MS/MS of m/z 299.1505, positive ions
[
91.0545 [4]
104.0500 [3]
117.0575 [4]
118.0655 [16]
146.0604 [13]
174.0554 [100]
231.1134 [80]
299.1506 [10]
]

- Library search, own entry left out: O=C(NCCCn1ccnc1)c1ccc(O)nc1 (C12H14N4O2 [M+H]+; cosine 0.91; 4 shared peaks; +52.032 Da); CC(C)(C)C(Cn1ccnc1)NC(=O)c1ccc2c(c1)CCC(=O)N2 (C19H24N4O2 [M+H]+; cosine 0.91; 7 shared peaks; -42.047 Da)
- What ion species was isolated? [M+H]+
- Neutral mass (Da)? 298.1430
- Formula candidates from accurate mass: C16H18N4O2 (+0.8 ppm), C11H18F4N4O (+5.2 ppm), C11H24FN2O4P (-8.5 ppm), C9H23N4O5P (+8.8 ppm); 29 CHNOPSFCl formulas within 10 ppm
- Assigned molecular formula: C16H18N4O2
- Top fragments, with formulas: 231.1134 C13H15N2O2+; 174.0554 C10H8NO2+; 146.0604 C9H8NO+; 118.0655 C8H8N+; 117.0575 C8H7N+; 91.0545 C7H7+
- Propose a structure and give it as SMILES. O=C1CCc2cc(C(=O)NCCCn3ccnc3)ccc2N1
- Structure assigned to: N-[3-(1H-imidazol-1-yl)propyl]-2-oxo-1,2,3,4-tetrahydroquinoline-6-carboxamide
- Instrument: Bruker timsTOF Pro 2
- Which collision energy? 20/40/60 eV combined
- Collision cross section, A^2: 180.1
